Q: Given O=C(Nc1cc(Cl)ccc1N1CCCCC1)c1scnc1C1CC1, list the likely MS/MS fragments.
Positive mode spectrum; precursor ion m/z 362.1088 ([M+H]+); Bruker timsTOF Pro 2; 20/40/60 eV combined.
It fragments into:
80.050:4
97.011:65
124.022:78 (C6H6NS+)
152.017:41 (C7H6NOS+)
205.054:4 (C11H10ClN2+)
207.069:5 (C11H12ClN2+)
208.076:4
362.110:100 (C18H21ClN3OS+)
